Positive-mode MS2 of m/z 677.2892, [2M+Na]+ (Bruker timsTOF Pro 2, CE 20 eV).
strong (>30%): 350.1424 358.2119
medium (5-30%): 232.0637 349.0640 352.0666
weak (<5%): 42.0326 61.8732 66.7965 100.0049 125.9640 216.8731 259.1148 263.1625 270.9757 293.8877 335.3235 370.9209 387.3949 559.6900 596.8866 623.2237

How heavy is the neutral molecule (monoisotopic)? 327.1504
Chemical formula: C16H25NO4S
Identify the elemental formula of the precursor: C32H50N2NaO8S2+
Major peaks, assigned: 232.0637 C9H14NO4S+, 42.0326 C2H4N+
Proposed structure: COc1ccccc1S(=O)(=O)NCCOC1CCCCCC1
